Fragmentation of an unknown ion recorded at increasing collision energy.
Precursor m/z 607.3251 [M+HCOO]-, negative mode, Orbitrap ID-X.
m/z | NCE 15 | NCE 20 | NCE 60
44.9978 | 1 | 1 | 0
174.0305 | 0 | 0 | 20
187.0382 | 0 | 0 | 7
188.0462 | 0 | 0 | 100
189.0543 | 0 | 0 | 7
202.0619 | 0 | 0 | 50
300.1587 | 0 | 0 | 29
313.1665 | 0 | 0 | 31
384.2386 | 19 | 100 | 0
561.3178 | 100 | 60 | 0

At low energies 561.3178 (C31H41N6O4-) dominates the spectrum; 188.0462 (C9H6N3O2-) does so at high energies.
Determine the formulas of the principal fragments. 561.3178 C31H41N6O4-, 313.1665 C17H21N4O2-, 202.0619 C10H8N3O2-, 188.0462 C9H6N3O2-. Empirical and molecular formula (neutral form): C31H42N6O4. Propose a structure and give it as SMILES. COc1cc2c(N3CCN(C(=O)Nc4ccc(OC(C)C)cc4)CC3)ncnc2cc1OCCCN1CCCCC1. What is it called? Tandutinib.
